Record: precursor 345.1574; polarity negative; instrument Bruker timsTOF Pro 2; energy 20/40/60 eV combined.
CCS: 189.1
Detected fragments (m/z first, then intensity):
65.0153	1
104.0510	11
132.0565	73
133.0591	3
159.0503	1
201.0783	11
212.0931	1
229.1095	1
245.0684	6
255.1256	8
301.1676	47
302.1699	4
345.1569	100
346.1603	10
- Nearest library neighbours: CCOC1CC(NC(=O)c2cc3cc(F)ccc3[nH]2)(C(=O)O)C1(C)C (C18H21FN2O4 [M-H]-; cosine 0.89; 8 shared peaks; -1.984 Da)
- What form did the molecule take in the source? [M-H]-
- Possible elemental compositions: C10H22N10O2S (-0.3 ppm), C17H22N4O4 (+1.7 ppm), C15H30ClF2O2P (+2.0 ppm), C14H26N4O4S (-8.1 ppm); 53 CHNOPSFCl formulas within 10 ppm
- Anyone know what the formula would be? C17H22N4O4
- Label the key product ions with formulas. 301.1676 C16H21N4O2-, 255.1256 C14H15N4O-, 245.0684 C11H9N4O3-, 201.0783 C10H9N4O-, 132.0565 C7H6N3-
- Write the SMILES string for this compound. CCOC1CC(NC(=O)c2cnn3ccc(C)nc23)(C(=O)O)C1(C)C
